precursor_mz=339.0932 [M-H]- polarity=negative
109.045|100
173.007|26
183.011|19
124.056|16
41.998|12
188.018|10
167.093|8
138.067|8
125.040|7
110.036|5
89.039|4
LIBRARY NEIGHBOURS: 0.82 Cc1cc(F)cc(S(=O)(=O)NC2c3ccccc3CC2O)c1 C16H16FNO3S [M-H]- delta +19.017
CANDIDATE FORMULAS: C14H17FN4O3S (-0.2 ppm), C17H22ClO3P (+2.8 ppm), C13H16N4O7 (-4.2 ppm), C15H18FN2O4P (+4.9 ppm); 43 CHNOPSFCl formulas within 5 ppm
FORMULA: C14H17FN4O3S
FRAGMENTS: 188.018 C7H7FNO2S-, 167.093 C7H11N4O-, 138.067 C6H8N3O-, 110.036 C4H4N3O-, 109.045 C7H6F-, 89.039 C7H5-, 41.998 CNO-
RDBE: 8
SMILES: Cc1cc(F)cc(S(=O)(=O)N2CCCC(c3n[nH]c(=O)[nH]3)C2)c1
INSTRUMENT: Orbitrap ID-X
COLLISION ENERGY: 60% (normalized)
